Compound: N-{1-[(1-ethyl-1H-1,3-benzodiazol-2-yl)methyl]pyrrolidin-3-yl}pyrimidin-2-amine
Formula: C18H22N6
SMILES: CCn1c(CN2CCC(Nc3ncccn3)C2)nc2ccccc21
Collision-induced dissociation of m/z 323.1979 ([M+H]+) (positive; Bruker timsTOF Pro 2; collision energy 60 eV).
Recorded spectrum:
Minor (below 5%): m/z 118.065, 108.056, 104.050, 92.050
Intermediate (5-30%): m/z 159.092, 131.061, 120.056, 134.072, 119.061, 91.055, 80.050
Dominant (above 30% of base peak): m/z 82.066
